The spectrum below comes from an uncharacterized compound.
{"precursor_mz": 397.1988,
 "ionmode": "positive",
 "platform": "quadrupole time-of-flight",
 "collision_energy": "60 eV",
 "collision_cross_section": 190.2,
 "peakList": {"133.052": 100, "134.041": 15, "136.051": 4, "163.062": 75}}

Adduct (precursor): [M+H]+
Anyone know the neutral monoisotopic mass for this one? 396.1910
Give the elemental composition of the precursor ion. C20H25N6O3+
For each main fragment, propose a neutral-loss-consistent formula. 163.062 C7H7N4O+, 133.052 C6H5N4+
Fragment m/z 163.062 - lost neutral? C13H18N2O2
Based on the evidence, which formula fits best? C20H24N6O3
Which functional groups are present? amide; methoxy; aniline nitrogen; benzene ring; piperidine; pyrazole; pyrimidine
Q: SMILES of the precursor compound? COc1cccc(NC2CCN(C(=O)Cn3cnc4c(cnn4C)c3=O)CC2)c1
